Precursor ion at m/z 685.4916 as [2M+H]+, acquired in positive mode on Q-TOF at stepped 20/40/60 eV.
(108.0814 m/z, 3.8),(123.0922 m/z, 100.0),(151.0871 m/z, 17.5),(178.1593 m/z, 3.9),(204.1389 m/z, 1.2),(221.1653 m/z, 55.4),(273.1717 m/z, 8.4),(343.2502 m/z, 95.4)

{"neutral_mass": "342.2420", "formula": "C20H30N4O", "rdbe": "8", "smiles": "Cc1c(NC(C)C(C)C)cccc1C(=O)NC(C)(C)c1cnn(C)c1", "name": "2-methyl-N-[2-(1-methyl-1H-pyrazol-4-yl)propan-2-yl]-3-[(3-methylbutan-2-yl)amino]benzamide"}
